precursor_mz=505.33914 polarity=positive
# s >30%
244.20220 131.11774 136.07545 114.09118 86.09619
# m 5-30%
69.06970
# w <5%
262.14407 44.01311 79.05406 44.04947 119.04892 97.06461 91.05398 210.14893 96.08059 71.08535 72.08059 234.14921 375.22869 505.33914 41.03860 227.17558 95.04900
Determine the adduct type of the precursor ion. [M+H]+. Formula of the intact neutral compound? C27H44N4O5. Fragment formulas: 244.20220 C12H26N3O2+, 136.07545 C8H10NO+, 131.11774 C6H15N2O+, 114.09118 C6H12NO+, 86.09619 C5H12N+. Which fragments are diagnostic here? 136.07545 = tyrosine immonium, 86.09619 = leucine/isoleucine immonium. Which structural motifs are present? amide; phenol; benzene ring. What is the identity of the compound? dihexa. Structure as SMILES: CCCCCC(=O)NC(Cc1ccc(O)cc1)C(=O)NC(C(=O)NCCCCCC(N)=O)C(C)CC. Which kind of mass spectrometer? Orbitrap ID-X, MSn scans merged into one pseudo-MS2. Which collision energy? stepped or merged NCE 15/20/40/60.
